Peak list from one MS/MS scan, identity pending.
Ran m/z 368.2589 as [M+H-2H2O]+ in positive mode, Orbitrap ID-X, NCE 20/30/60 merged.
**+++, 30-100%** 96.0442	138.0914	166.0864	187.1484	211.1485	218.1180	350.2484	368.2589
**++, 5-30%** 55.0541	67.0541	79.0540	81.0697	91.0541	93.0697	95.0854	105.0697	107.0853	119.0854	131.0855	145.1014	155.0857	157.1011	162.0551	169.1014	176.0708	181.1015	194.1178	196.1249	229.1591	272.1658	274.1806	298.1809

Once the [M+H-2H2O]+ adduct is accounted for, M = 368.2589 + 35.0139 = 403.2728 Da.
How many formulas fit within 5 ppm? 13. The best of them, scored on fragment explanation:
C17H37N7O2S -0.5 ppm, 50%
C24H37NO4 +1.2 ppm, 100%
C21H38FNO5 -1.6 ppm, 63%
C14H35F2N7O4 +2.2 ppm, 33%
C18H38N5O3P +3.8 ppm, 62%
The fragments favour C24H37NO4 (+1.2 ppm; RDBE 7).
Fragment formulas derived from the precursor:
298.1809 C19H24NO2+, loss of C5H10
229.1591 C16H21O+, loss of C8H13NO
218.1180 C13H16NO2+, loss of C11H18
211.1485 C16H19+, loss of C8H15NO2
96.0442 C5H6NO+, loss of C19H28O
Classification: Organoheterocyclic compounds > Isoindoles and derivatives > Isoindolines
The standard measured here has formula C24H37NO4 and structure COC1CC(=O)C23C(=O)NC(CC(C)C)C2C(C)C(C)=CC3C=C(C)CCC1O.
Stereochemistry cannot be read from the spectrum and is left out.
